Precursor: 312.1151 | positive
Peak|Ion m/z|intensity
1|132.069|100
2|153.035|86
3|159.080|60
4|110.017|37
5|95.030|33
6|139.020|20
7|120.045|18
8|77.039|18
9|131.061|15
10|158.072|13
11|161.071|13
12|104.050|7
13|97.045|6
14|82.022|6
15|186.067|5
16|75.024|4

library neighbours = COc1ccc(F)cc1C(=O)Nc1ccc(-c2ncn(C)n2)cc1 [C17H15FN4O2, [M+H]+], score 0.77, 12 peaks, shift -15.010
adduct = [M+H]+
formula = C17H14FN3O2
precursor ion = C17H15FN3O2+
groups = amide, methoxy, benzene ring, imidazole, aryl fluoride
smiles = c1cc(C(=O)Nc2ccc(-c3ncc[nH]3)cc2)c(F)cc1OC
name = 2-fluoro-N-[4-(1H-imidazol-2-yl)phenyl]-4-methoxybenzamide
instrument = Bruker timsTOF Pro 2
collision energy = 60 eV
ccs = 178.6
